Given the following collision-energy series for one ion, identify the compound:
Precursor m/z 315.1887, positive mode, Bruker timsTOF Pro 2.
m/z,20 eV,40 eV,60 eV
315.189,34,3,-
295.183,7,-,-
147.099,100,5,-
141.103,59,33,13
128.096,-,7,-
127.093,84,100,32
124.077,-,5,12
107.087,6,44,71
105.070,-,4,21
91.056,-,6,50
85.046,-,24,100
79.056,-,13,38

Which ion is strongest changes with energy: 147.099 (C8H13F2+) at the low end, 85.046 (C5H6F+) at the high end.
Adduct	[M+H]+
Fragments	147.099 C8H13F2+, 141.103 C7H13N2O+, 127.093 C8H12F+, 105.070 C8H9+, 85.046 C5H6F+
Formula	C16H24F2N2O2
Smiles	CCC1(C(=O)N2CCCC3C(=O)NCC32)CCC(F)(F)CC1
